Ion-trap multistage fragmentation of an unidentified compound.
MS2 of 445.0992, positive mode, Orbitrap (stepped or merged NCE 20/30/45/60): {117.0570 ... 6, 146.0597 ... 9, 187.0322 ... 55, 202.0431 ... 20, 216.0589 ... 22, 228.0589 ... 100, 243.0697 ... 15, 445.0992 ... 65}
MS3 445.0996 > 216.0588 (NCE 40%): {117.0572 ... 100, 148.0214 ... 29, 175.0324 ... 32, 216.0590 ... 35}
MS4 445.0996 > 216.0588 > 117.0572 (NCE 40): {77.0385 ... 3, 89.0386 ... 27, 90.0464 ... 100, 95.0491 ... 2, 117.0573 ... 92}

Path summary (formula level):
C20H21N4O4S2+ -(C9H11NO4S)-> C11H10N3S+
Q: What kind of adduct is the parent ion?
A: [M+H]+
Q: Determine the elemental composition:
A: C20H20N4O4S2
Q: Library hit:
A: 2,5-DIMETHOXY-N-({2-METHYL-6-PHENYLIMIDAZO[2,1-B][1,3,4]THIADIAZOL-5-YL}METHYL)BENZENE-1-SULFONAMIDE
Q: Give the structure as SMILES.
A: COc1ccc(OC)c(S(=O)(=O)NCc2c(-c3ccccc3)nc3sc(C)nn23)c1
